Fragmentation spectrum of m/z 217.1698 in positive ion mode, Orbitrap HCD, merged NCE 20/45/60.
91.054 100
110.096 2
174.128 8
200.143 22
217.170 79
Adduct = [M+H]+
Formula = C14H20N2
Fragments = 200.143 C14H18N+, 174.128 C12H16N+, 91.054 C7H7+
Smiles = NC1CC2CCC(C1)N2Cc1ccccc1
